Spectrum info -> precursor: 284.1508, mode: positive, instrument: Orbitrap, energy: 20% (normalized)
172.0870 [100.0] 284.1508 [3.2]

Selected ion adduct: [M+H]+. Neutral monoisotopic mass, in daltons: 283.1433. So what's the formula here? C15H17N5O. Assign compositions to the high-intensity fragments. 172.0870 C10H10N3+. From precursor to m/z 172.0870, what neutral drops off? C5H8N2O. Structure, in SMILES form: CC(C)c1noc(CNc2ccccc2-n2cccn2)n1.
